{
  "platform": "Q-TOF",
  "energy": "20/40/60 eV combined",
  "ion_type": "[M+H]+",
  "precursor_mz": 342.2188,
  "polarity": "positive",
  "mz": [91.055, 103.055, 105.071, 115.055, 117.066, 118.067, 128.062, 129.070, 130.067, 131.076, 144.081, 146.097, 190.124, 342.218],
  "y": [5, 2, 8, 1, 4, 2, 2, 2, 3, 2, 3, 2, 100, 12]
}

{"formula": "C20H27N3O2", "rdbe": "9", "groups": "secondary amine, tertiary amine, benzene ring, morpholine", "smiles": "c1ccc(C(CN2CCOCC2)NCc2noc3c2CCCC3)cc1"}
